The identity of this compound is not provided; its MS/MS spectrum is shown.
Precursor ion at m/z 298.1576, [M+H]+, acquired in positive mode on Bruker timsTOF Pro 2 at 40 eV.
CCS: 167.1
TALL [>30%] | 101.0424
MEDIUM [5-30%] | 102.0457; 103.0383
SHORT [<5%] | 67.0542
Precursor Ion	C14H24N3O2S+
Fragments	101.0424 C5H9S+, 67.0542 C5H7+
Formula	C14H23N3O2S
Rdbe	5
Smiles	Cc1noc(C(NC2CCCSC2)C2CCOCC2)n1
Name	N-[(3-methyl-1,2,4-oxadiazol-5-yl)(oxan-4-yl)methyl]thian-3-amine
